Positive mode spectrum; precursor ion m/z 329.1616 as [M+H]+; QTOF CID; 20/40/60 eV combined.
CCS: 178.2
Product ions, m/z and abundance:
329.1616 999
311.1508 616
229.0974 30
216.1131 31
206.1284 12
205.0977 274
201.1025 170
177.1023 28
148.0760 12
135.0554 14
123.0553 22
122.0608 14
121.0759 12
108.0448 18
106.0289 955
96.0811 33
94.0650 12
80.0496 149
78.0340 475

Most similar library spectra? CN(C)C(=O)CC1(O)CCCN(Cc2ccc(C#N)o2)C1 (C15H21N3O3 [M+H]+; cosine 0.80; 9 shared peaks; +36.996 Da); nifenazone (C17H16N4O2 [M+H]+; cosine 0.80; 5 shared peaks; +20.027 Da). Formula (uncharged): C17H20N4O3. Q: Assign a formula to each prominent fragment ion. 311.1508 C17H19N4O2+, 205.0977 C11H13N2O2+, 201.1025 C12H13N2O+, 106.0289 C6H4NO+, 78.0340 C5H4N+. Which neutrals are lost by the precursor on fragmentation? H2O (water) to 311.1508. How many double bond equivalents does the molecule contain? 10. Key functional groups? amide; alcohol; pyridine; piperidine. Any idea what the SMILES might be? c1(C2CC2)noc(CC2(O)CCCN(C(=O)c3ccncc3)C2)n1.
